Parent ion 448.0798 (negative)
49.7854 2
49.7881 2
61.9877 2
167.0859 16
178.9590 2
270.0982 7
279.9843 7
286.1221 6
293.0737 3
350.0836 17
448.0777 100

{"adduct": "[M-H]-", "neutral_mass": "449.0868", "formula": "C23H19N3O3S2", "precursor_ion": "C23H18N3O3S2-", "groups": "amide; sulfonamide; benzene ring; thiazole", "smiles": "O=C(Nc1ccc(S(=O)(=O)Nc2nccs2)cc1)C(c1ccccc1)c1ccccc1", "instrument": "Orbitrap ID-X", "collision_energy": "20% (normalized)"}
